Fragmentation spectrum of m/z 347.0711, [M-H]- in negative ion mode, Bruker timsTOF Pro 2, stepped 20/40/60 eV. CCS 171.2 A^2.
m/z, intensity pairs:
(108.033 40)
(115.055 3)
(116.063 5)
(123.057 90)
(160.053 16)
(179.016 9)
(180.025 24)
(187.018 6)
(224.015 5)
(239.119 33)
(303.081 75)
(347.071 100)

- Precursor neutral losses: CO2 (carbon dioxide) to 303.081
- Deduce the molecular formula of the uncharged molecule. C16H16N2O5S
- In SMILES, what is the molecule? Cn1cccc(NS(=O)(=O)c2cc(C(=O)O)cc3c2CCC3)c1=O
- Compound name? 7-[(1-methyl-2-oxo-1,2-dihydropyridin-3-yl)sulfamoyl]-2,3-dihydro-1H-indene-5-carboxylic acid
